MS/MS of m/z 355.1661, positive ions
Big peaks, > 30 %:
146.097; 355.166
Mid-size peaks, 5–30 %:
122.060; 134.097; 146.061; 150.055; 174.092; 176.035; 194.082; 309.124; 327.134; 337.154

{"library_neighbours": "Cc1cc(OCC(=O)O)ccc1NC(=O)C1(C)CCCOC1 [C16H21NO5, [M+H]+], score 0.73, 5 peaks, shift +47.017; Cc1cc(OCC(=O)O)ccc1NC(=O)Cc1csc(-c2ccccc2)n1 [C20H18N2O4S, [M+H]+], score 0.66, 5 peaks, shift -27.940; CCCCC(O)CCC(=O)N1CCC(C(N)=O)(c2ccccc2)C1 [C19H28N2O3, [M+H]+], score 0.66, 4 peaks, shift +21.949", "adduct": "[M+H]+", "candidate_formulas": "C20H22N2O4 (+2.4 ppm), C13H24F6N2S (+6.7 ppm), C19H25F2O2P (+7.9 ppm); 63 CHNOPSFCl formulas within 10 ppm", "formula": "C20H22N2O4", "fragments": "309.124 C18H17N2O3+; 194.082 C10H12NO3+; 174.092 C11H12NO+; 146.097 C10H12N+; 134.097 C9H12N+", "groups": "amide; carbamate; benzene ring", "smiles": "CCOC(=O)Nc1cccc(OCC(=O)N2CCCc3ccccc32)c1", "instrument": "Bruker timsTOF Pro 2", "collision_energy": "20 eV", "ccs": "182.9"}
